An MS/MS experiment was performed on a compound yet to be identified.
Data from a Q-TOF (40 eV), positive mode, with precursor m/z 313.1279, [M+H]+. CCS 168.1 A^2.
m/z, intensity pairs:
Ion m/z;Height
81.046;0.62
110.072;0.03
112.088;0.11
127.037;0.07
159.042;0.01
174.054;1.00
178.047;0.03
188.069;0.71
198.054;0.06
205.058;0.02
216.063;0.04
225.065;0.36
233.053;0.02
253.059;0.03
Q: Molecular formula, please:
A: C14H15F3N4O
Q: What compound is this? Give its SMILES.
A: CN(Cc1c[nH]cn1)C(=O)C(N)c1cccc(C(F)(F)F)c1
